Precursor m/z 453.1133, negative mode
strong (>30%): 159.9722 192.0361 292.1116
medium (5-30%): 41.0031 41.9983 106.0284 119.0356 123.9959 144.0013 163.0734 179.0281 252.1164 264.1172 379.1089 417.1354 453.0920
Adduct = [M+Cl]-
Neutral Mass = 418.1433
Candidate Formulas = C12H25Cl2F5N6 (+0.3 ppm), C18H20ClFN8O (+1.5 ppm), C13H25F2N4O7P (+2.4 ppm); 95 CHNOPSFCl formulas within 5 ppm
Formula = C18H20ClFN8O
Fragments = 417.1354 C18H19ClFN8O-, 163.0734 C6H7N6-, 123.9959 C6H3ClN-, 119.0356 C5H3N4-, 41.9983 CNO-, 41.0031 C2HO-
Smiles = CCn1nnc2c(N3CCN(CC(=O)Nc4ccc(F)c(Cl)c4)CC3)ncnc21
Instrument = Orbitrap ID-X, MSn scans merged into one pseudo-MS2
Collision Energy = stepped or merged NCE 20/30/40/60
